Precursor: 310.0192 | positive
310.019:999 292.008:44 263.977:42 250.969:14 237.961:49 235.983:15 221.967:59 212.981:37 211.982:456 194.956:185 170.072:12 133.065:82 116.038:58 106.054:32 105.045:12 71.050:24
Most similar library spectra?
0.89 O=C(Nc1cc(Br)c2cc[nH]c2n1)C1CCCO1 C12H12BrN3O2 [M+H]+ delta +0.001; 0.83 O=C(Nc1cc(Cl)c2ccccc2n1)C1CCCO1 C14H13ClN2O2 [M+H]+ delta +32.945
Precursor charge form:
[M+H]+
Which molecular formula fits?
C12H12BrN3O2
Peak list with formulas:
237.961 C8H5BrN3O+; 221.967 C8H5BrN3+; 211.982 C7H7BrN3+; 194.956 C7H4BrN2+; 116.038 C7H4N2+
Suggested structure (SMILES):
O=C(Nc1ncc2[nH]ccc2c1Br)C1CCCO1
Instrument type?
Bruker timsTOF Pro 2
Energy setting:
20/40/60 eV combined
CCS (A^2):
156.9
